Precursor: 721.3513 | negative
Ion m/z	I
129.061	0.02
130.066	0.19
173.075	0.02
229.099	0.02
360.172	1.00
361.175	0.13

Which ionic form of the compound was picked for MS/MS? [2M-H]-. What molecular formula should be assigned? C22H23N3O2. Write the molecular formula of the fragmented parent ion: C44H45N6O4-. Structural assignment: O=C1CCCN1c1cccc(C(C)NC(=O)c2cc3cc(C)ccc3[nH]2)c1. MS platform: Bruker timsTOF Pro 2. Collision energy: 60 eV. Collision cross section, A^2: 260.0.
